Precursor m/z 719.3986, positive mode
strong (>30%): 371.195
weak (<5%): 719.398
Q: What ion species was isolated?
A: [2M+Na]+
Q: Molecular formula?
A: C19H28N2O4
Q: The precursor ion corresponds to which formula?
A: C38H56N4NaO8+
Q: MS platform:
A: Bruker timsTOF Pro 2
Q: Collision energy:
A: 20 eV
Q: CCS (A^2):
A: 252.8
